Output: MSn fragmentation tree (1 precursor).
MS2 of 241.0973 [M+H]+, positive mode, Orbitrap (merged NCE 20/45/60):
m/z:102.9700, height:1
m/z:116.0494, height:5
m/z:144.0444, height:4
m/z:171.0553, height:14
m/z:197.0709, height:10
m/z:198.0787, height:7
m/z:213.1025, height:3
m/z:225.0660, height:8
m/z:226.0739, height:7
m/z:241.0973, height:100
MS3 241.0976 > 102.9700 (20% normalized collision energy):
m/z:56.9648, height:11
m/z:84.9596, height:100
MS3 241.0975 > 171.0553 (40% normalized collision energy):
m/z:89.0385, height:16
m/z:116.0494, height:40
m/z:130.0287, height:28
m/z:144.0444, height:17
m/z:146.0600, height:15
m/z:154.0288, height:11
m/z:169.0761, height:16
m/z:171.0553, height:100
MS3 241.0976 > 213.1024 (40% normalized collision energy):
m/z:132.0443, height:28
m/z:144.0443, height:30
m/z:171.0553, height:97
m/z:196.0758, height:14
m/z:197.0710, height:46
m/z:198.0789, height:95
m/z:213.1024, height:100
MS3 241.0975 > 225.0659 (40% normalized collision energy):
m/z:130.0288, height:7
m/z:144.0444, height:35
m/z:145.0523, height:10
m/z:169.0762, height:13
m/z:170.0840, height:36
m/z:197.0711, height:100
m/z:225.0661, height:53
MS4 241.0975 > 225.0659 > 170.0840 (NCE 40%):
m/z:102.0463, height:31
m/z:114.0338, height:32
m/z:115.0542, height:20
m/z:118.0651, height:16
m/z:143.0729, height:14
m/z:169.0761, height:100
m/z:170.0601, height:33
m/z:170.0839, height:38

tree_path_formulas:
C14H13N2O2+ -(C4H6O)-> C10H7N2O+
C14H13N2O2+ -(CO)-> C13H13N2O+
C14H13N2O2+ -(CH4)-> C13H9N2O2+
1. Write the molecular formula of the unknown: C14H12N2O2
2. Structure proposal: CC(C)c1nc2c([nH]1)C(=O)C(=O)c1ccccc1-2
